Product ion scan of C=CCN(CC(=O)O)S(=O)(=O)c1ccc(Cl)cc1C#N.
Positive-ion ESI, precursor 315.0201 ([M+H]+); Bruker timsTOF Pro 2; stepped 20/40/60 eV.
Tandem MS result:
strong (>30%): 228.9840 269.0131 315.0199
medium (5-30%): 100.0193 115.0638 135.9949 151.9908 164.0015 199.9563 256.9756 297.0102
